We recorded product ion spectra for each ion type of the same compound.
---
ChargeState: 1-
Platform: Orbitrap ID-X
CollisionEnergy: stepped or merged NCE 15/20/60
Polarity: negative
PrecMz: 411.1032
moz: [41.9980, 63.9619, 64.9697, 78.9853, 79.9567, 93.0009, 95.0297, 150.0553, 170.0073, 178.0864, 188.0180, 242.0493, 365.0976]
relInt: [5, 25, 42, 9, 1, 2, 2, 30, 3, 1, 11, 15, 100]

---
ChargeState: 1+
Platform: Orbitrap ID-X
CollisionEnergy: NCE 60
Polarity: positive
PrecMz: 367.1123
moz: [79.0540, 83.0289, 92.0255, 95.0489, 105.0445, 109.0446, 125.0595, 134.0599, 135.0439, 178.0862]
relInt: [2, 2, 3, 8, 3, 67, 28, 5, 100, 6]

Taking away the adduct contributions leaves 366.1050 from 411.1032 as [M+HCOO]-, 366.1050 from 367.1123 as [M+H]+.
- Determine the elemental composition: C17H19FN2O4S
- Main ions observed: from the [M+H]+ precursor, 178.0862 C10H12NO2+; 135.0439 C8H7O2+; 134.0599 C8H8NO+; 109.0446 C7H6F+; 95.0489 C6H7O+
- Compound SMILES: COc1cccc(C(=O)NCCS(=O)(=O)NCc2ccc(F)cc2)c1
